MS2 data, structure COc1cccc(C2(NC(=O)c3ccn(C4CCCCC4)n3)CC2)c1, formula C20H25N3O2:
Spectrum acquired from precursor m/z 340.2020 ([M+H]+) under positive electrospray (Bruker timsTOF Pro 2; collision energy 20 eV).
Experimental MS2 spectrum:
MZ | int
--- | ---
95.025 | 8
147.081 | 5
164.108 | 78
165.103 | 12
240.114 | 5
241.099 | 7
258.124 | 100
340.202 | 8
